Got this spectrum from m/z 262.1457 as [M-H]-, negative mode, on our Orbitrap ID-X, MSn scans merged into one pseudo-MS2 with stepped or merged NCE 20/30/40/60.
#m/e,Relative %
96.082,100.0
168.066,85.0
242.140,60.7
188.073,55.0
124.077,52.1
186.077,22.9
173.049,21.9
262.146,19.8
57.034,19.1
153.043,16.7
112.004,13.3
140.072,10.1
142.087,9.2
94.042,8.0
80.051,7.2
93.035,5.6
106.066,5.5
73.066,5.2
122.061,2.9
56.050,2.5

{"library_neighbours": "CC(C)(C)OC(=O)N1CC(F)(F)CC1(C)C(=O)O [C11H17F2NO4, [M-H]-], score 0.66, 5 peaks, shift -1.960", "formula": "C12H22FNO4", "fragments": "242.140 C12H20NO4-, 188.073 C8H11FNO3-, 168.066 C8H10NO3-, 124.077 C7H10NO-, 96.082 C6H10N-", "neutral_losses": "FH (hydrogen fluoride) to 242.140", "smiles": "CN(C(=O)OC(C)(C)C)C(CC(C)(C)F)C(=O)O"}
